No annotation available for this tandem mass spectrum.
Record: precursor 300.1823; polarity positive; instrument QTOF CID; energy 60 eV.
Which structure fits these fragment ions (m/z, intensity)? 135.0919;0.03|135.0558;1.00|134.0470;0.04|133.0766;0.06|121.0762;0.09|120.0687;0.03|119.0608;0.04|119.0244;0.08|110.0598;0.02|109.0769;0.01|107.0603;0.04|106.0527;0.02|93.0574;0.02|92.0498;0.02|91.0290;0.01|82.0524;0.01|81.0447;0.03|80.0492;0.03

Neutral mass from [M+H]+: 300.1823 - 1.0073 = 299.1750 Da.
10 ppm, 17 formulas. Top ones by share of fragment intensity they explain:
C16H21N5O +1.4 ppm, 100%
C13H22FN5O2 -2.4 ppm, 95%
C14H26N3O2P -4.1 ppm, 95%
Most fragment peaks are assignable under C16H21N5O, so it is kept (+1.4 ppm, RDBE 9).
Major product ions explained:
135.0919 C8H11N2+, loss of C8H11N3O
135.0558 C7H7N2O+, loss of C9H15N3
133.0766 C8H9N2+, loss of C8H13N3O
121.0762 C7H9N2+, loss of C9H13N3O
119.0608 C7H7N2+, loss of C9H15N3O
119.0244 C6H3N2O+, loss of C10H19N3
107.0603 C6H7N2+, loss of C10H15N3O
81.0447 C4H5N2+, loss of C12H17N3O
80.0492 C5H6N+, loss of C11H16N4O
Pieces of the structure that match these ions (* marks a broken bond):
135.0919 *CC1CCc2nccn2C1
135.0558 *C(=O)Nc1ccnc(C)c1
133.0766 *CC1CCc2nccn2C1
121.0762 *C1CCc2nccn2C1
The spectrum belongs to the C16H21N5O compound n12ccnc1CCC(CN(C)C(=O)Nc1ccnc(C)c1)C2.
